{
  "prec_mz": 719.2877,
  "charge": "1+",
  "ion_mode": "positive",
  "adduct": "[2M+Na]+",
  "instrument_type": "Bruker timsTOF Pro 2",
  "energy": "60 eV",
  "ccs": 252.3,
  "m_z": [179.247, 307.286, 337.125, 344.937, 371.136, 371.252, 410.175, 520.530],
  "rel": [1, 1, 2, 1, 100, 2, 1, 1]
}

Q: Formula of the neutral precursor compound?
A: C18H21FN2O4
